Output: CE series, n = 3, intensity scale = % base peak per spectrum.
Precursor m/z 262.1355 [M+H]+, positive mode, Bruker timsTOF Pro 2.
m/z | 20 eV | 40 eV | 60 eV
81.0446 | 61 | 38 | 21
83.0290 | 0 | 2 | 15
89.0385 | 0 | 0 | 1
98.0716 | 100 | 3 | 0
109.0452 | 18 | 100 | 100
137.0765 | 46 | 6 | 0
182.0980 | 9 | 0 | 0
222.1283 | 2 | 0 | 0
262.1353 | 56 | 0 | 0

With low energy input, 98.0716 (C4H8N3+) is the prominent product ion; with high energy input, 109.0452 (C7H6F+) is.
Formula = C14H16FN3O
Smiles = CCC(C(=O)NCc1ncc[nH]1)c1ccc(F)cc1
